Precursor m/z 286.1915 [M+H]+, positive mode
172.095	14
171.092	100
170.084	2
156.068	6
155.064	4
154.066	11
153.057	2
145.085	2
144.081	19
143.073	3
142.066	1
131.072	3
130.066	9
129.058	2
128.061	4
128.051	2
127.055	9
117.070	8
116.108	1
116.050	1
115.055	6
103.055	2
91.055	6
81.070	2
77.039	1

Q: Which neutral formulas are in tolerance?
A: C17H23N3O (+0.4 ppm), C14H24FN3O2 (-3.6 ppm), C15H28NO2P (-5.4 ppm); 10 CHNOPSFCl formulas within 10 ppm
Q: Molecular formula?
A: C17H23N3O
Q: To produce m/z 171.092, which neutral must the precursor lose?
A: C6H13NO
Q: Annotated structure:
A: Cc1cccc(-c2[nH]ncc2CNC2CCC(O)CC2)c1
Q: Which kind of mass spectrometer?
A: Bruker timsTOF Pro 2
Q: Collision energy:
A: 20/40/60 eV combined
Q: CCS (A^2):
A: 169.7
